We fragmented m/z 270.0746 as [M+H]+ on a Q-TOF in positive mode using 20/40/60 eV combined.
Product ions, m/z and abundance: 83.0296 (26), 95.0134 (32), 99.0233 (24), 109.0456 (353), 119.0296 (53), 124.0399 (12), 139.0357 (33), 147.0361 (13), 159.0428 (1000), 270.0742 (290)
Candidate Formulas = C8H16NO7P (+3.3 ppm), C13H10F3NO2 (+3.6 ppm), C10H17ClFNO2S (+7.7 ppm), C9H17Cl2N3O2 (-9.1 ppm), C10H11N3O6 (+9.4 ppm); 32 CHNOPSFCl formulas within 10 ppm
Formula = C13H10F3NO2
Fragments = 159.0428 C8H6F3+; 139.0357 C8H5F2+; 119.0296 C8H4F+; 95.0134 C5H3O2+
Rdbe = 8
Smiles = C(F)(F)(F)c1ccc(CNC(=O)c2ccco2)cc1
